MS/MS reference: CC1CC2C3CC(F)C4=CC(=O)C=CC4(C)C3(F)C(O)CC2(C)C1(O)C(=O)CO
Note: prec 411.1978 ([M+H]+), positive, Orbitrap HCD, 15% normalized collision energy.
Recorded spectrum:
121.0645 16
135.0801 9
235.1118 22
237.1275 19
253.1224 100
273.1290 15
275.1437 12
277.1590 16
295.1698 11
317.1535 9
335.1649 16
371.1859 12
